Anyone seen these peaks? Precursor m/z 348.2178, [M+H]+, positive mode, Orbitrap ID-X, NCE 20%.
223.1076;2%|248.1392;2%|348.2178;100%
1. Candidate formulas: C13H26F5N5 (-0.9 ppm), C21H25N5 (-1.4 ppm), C18H31F2NOS (+3.1 ppm), C18H26FN5O (-4.7 ppm), C15H30ClN5O2 (+5.0 ppm); 10 CHNOPSFCl formulas within 5 ppm
2. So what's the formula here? C21H25N5
